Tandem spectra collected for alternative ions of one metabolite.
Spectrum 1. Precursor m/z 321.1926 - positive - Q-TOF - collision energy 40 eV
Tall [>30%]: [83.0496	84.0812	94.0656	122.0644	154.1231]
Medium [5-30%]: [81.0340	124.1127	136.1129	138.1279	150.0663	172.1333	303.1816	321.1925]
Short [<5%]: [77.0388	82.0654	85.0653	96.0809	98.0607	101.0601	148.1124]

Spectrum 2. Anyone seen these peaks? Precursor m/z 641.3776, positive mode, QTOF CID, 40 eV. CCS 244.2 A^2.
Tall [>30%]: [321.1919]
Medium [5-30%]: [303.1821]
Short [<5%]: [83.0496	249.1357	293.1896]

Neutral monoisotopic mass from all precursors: 320.1853 from 321.1926 as [M+H]+; 320.1852 from 641.3776 as [2M+H]+.
1. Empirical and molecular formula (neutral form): C16H24N4O3
2. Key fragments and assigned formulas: from the [M+H]+ precursor, 154.1231 C9H16NO+, 150.0663 C7H8N3O+, 94.0656 C6H8N+, 84.0812 C5H10N+, 83.0496 C5H7O+
3. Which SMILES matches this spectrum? CC1(C)CN(C(=O)C2CCCc3[nH]nnc32)CC2(CCOC2)O1
4. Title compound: 7,7-dimethyl-9-(4,5,6,7-tetrahydro-1H-1,2,3-benzotriazole-4-carbonyl)-2,6-dioxa-9-azaspiro[4.5]decane
